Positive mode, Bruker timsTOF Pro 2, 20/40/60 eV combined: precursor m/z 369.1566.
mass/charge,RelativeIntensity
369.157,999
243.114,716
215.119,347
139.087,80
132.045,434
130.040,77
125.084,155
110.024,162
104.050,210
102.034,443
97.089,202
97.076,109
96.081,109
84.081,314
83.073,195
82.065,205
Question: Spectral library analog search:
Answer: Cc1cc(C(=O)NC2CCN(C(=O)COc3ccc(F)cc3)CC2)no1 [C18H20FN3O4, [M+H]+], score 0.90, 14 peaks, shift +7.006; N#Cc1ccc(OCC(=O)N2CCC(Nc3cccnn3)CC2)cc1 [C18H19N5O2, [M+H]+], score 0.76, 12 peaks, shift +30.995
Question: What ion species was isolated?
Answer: [M+H]+
Question: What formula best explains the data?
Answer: C19H20N4O4
Question: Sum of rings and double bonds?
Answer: 12
Question: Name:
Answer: N-{1-[2-(4-cyanophenoxy)acetyl]piperidin-4-yl}-5-methyl-1,2-oxazole-3-carboxamide
Question: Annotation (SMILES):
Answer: Cc1cc(C(=O)NC2CCN(C(=O)COc3ccc(C#N)cc3)CC2)no1
